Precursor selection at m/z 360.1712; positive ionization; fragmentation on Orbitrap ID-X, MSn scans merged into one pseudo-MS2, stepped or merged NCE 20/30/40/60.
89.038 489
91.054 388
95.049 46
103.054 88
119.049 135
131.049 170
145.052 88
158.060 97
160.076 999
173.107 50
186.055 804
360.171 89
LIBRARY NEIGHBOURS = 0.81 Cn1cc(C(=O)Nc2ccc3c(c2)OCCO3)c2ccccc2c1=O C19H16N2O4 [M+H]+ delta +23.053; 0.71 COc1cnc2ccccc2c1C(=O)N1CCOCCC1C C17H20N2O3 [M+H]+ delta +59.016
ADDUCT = [M+H]+
CANDIDATE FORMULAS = C13H23FN7O2P (+1.2 ppm), C22H21N3O2 (+1.5 ppm), C19H22FN3O3 (-1.7 ppm); 34 CHNOPSFCl formulas within 5 ppm
FORMULA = C22H21N3O2
PRECURSOR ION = C22H22N3O2+
SMILES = CC(C)n1ccc2c(NC(=O)c3cn(C)c(=O)c4ccccc34)cccc21
